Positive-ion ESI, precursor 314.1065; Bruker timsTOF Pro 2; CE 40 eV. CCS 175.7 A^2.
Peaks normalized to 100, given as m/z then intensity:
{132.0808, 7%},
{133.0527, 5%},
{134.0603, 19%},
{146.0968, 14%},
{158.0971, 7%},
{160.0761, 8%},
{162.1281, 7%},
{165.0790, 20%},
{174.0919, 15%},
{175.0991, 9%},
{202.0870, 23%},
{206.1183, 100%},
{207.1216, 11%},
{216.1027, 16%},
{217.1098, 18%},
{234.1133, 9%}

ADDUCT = [M+H]+
FORMULA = C14H19NO5S
SMILES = COC(=O)c1ccc(NC(=O)C(C)(C)S(C)(=O)=O)cc1C
